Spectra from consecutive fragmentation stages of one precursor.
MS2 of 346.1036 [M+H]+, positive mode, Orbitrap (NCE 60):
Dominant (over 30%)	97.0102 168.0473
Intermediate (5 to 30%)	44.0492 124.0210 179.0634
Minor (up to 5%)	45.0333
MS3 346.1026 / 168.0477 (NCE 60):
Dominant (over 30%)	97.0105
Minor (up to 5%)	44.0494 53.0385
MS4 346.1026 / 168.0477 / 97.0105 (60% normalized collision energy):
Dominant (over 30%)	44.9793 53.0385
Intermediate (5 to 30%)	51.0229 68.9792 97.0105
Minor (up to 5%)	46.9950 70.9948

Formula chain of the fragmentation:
C17H20N3OS2+, minus C9H10N2S gives C8H10NOS+, minus C3H5NO gives C5H5S+
Q: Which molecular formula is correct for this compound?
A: C17H19N3OS2
Q: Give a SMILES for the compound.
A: Cc1nn(CCNC(=O)Cc2ccsc2)c(C)c1-c1cccs1
